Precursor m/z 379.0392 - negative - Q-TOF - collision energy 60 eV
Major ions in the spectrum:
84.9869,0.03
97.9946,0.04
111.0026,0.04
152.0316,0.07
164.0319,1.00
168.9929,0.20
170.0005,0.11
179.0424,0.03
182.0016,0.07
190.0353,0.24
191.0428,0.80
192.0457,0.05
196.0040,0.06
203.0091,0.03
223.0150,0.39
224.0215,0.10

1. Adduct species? [M-H]-
2. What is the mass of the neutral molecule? 380.0465
3. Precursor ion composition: C17H13F2N2O2S2-
4. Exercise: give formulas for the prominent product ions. 223.0150 C10H5F2N2S-, 111.0026 C4H3N2S-, 97.9946 C3H2N2S-
5. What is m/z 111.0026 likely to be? C4H3N2S-
6. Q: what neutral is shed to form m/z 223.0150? C7H8O2S
7. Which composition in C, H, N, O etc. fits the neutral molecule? C17H14F2N2O2S2
8. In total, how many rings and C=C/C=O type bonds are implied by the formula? 11
9. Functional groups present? aniline nitrogen, sulfonamide, benzene ring, thiazole, aryl fluoride
10. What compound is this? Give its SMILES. O=S(=O)(Cc1ccccc1)Nc1ncc(Cc2ccc(F)c(F)c2)s1
